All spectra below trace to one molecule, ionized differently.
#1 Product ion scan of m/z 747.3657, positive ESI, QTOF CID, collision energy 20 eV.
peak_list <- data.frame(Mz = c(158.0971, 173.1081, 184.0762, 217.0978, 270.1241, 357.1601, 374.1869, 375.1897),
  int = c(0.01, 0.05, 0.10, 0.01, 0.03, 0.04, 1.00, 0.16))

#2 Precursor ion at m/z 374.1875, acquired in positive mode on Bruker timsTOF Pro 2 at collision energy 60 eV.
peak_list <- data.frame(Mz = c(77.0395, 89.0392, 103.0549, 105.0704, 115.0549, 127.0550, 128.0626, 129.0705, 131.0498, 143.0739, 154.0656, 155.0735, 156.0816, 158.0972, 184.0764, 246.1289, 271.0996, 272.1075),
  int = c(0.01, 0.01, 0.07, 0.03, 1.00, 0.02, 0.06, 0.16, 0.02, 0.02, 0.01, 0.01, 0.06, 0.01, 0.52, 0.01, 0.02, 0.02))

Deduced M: 373.1792 from 747.3657 as [2M+H]+; 373.1802 from 374.1875 as [M+H]+.
FORMULA: C23H23N3O2
FRAGMENTS: from the [2M+H]+ precursor, 374.1869 C23H24N3O2+; 357.1601 C23H21N2O2+; 184.0762 C12H10NO+; 173.1081 C11H13N2+
SMILES: Cn1c(C(=O)N2CCNC(=O)CC2c2ccccc2)ccc1-c1ccccc1
